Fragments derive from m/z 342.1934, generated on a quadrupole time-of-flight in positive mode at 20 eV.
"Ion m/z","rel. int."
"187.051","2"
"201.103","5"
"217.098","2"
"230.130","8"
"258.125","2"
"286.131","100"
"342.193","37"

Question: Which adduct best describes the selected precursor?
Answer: [M+H]+
Question: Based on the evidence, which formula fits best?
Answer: C18H23N5O2
Question: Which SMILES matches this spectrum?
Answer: CC(C)(C)n1cc(C(=O)Nc2ccc(C(=O)N3CCCC3)cc2)nn1
